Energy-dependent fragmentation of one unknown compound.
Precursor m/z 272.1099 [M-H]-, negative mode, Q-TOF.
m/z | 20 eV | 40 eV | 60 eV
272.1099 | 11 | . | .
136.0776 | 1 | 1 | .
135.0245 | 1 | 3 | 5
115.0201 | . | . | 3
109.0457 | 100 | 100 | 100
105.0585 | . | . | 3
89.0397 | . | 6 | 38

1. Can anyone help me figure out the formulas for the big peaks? 109.0457 C7H6F-, 89.0397 C7H5-
2. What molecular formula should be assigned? C16H16FNO2
3. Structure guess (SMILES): COCc1cccc(NC(=O)Cc2cccc(F)c2)c1
